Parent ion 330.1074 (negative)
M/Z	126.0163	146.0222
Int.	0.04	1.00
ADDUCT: [M-H]-
CANDIDATE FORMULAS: C10H22ClN3O7 (+0.1 ppm), C14H16F3N3O3 (+0.9 ppm), C16H20ClF2NO2 (-1.2 ppm), C22H15F2N (-7.8 ppm); 58 CHNOPSFCl formulas within 10 ppm
FORMULA: C14H16F3N3O3
PRECURSOR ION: C14H15F3N3O3-
RDBE: 7
SMILES: C(C)(NC(=O)c1ccncc1C(F)(F)F)C(=O)N1CCOCC1
INSTRUMENT: Bruker timsTOF Pro 2
COLLISION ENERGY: 40 eV
CCS: 167.4
